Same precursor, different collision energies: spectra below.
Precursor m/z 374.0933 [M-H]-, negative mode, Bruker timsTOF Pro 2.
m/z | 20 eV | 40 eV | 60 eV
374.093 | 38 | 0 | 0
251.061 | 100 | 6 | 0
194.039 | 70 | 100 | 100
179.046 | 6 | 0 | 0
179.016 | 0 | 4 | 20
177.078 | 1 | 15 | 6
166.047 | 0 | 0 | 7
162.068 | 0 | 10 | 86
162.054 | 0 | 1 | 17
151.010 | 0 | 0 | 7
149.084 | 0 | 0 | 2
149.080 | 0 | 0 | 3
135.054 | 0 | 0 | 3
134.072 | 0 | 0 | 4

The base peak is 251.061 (C10H11N4O2S-) when the collision energy is low and 194.039 (C8H8N3OS-) when it is high.
formula: C16H17N5O4S
smiles: N(C(=O)CSc1nnc(-c2ccoc2C)n1C)C(=O)NCc1ccco1
